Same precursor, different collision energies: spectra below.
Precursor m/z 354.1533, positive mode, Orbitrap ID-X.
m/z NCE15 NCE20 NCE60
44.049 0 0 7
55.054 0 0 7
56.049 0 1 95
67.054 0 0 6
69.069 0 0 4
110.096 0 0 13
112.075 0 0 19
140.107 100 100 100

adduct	[M+H]+
fragments	140.107 C8H14NO+; 112.075 C6H10NO+; 110.096 C7H12N+; 56.049 C3H6N+
formula	C16H18F3N5O
smiles	FC(F)(F)c1ccc(-n2nnnc2CN2CCOC3(CCC3)C2)cc1
